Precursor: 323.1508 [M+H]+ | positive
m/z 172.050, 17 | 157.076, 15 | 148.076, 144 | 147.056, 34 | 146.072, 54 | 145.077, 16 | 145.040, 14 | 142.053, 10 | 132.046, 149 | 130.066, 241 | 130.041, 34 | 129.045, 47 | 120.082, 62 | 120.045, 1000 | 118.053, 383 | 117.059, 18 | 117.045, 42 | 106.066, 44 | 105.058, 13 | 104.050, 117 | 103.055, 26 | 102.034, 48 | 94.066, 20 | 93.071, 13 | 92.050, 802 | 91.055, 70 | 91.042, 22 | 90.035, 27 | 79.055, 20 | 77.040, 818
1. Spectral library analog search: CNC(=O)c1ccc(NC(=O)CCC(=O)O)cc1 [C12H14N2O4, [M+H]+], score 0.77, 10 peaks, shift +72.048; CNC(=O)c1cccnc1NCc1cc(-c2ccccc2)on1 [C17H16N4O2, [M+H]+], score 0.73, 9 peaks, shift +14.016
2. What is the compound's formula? C18H18N4O2
3. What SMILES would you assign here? c1ccc(N2N=C(C(=O)N(CC)c3ccccc3)NCC2=O)cc1
4. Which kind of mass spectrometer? Bruker timsTOF Pro 2
5. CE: 60 eV
6. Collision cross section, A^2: 173.0
